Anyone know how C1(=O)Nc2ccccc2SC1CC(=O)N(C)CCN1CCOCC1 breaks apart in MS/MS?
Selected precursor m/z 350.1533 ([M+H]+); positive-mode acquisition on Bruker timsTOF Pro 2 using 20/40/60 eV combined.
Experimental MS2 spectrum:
BIG PEAKS: m/z 263.086,350.154,164.017,136.022
MID-SIZE PEAKS: m/z 100.076,245.075,188.017
SMALL PEAKS: m/z 110.061
